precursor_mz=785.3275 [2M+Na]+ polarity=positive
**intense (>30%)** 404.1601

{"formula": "C21H23N3O4", "precursor_ion": "C42H46N6NaO8+", "instrument": "Bruker timsTOF Pro 2", "collision_energy": "20 eV", "ccs": "278.3"}
